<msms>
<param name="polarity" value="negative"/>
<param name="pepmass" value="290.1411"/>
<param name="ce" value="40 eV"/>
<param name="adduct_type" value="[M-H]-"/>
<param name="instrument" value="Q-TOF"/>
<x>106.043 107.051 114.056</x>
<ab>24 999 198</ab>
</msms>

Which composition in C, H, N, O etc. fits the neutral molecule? C16H21NO4
What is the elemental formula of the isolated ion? C16H20NO4-
What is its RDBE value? 7
Best-matching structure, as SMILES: Cc1ccccc1OCCCC(=O)N1CCC(C(=O)O)C1
Which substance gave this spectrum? 1-[4-(2-methylphenoxy)butanoyl]pyrrolidine-3-carboxylic acid
